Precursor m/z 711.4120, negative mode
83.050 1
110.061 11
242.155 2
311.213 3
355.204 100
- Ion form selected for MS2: [2M-H]-
- MolecularFormula: C21H28N2O3
- Can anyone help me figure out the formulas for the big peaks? 355.204 C21H27N2O3-, 110.061 C6H8NO-
- IHD? 9
- Functional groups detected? carboxylic acid, amide, secondary amine, benzene ring, piperidine
- Tentative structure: C1NC(C(=O)O)CCC1C(=O)N1CCC2(CCc3ccccc3C2)CC1
- Identify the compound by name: (2S,5S)-5-({3,4-dihydro-1H-spiro[naphthalene-2,4'-piperidin]-1'-yl}carbonyl)piperidine-2-carboxylic acid
- Which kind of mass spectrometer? Bruker timsTOF Pro 2
- Which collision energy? 60 eV
- CCS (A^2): 259.0
